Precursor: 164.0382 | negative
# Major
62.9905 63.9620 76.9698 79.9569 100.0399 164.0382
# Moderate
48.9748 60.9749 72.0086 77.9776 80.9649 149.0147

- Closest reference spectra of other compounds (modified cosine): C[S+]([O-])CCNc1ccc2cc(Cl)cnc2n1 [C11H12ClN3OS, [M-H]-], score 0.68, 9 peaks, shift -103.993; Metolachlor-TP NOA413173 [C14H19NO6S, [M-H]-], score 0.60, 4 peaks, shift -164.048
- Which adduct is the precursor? [M-H]-
- Which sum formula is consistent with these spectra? C5H11NO3S
- Losses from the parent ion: CH3 (a methyl radical) to 149.0147
- Assign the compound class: Amino acids, peptides, and analogues
- NP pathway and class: Amino acids and Peptides > Small peptides
- Structure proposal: C[S+]([O-])CCC(N)C(=O)O
- Instrument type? Orbitrap ID-X
- Which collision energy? NCE 20
